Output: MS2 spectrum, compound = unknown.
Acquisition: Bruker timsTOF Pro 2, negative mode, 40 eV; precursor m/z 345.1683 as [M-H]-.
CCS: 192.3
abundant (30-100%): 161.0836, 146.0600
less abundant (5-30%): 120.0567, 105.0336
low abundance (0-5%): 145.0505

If [M-H]- is correct, the neutral compound is 345.1683 + 1.0073 = 346.1756 Da.
Accurate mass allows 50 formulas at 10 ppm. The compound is C16H22N6O3 (+0.7 ppm, 9 rings plus double bonds).
Fragments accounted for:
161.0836 C8H9N4-, loss of C8H12N2O3
120.0567 C6H6N3-, loss of C10H15N3O3
Fragments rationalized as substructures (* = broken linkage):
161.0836 *Nc1cnc2c(c1)c(C)nn2C
Everything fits methyl 3-[({1,3-dimethyl-1H-pyrazolo[3,4-b]pyridin-5-yl}carbamoyl)amino]piperidine-1-carboxylate, C16H22N6O3, SMILES COC(=O)N1CCCC(NC(=O)Nc2cnc3c(c2)c(C)nn3C)C1.
